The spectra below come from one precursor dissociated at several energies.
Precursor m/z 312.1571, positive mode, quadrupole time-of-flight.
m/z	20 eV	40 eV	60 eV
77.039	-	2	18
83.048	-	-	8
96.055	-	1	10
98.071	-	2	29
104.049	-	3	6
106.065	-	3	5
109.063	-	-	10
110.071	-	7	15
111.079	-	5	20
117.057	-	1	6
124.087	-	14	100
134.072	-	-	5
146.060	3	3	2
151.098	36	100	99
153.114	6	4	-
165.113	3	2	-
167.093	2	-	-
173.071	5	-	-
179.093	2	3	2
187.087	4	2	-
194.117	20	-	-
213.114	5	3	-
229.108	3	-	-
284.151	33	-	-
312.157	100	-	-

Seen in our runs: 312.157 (C15H18N7O+) tops the low-energy scan, 124.087 (C6H10N3+) tops the high-energy scan.
Adduct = [M+H]+
Fragments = 151.098 C7H11N4+; 124.087 C6H10N3+; 110.071 C5H8N3+; 98.071 C4H8N3+; 96.055 C4H6N3+; 77.039 C6H5+
Formula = C15H17N7O
Smiles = CCc1nnc2n1CCN(C(=O)Cn1nnc3ccccc31)C2
